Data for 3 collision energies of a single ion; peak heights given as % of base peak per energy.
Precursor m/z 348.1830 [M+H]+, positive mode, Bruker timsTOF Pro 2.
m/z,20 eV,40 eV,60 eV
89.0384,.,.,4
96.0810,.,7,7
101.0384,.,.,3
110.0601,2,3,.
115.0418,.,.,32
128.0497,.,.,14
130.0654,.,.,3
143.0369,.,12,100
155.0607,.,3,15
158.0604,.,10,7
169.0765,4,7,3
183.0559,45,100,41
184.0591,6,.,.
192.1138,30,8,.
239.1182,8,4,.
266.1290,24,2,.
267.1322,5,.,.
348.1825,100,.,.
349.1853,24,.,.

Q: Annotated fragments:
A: 266.1290 C16H16N3O+; 192.1138 C10H14N3O+; 183.0559 C11H7N2O+; 155.0607 C10H7N2+; 128.0497 C9H6N+; 115.0418 C8H5N+
Q: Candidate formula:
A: C20H21N5O
Q: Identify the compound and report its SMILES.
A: Cc1cnn(C2CCCN(C(=O)c3cc4ccccc4n3CC#N)C2)c1
Q: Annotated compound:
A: 2-{2-[3-(4-methyl-1H-pyrazol-1-yl)piperidine-1-carbonyl]-1H-indol-1-yl}acetonitrile
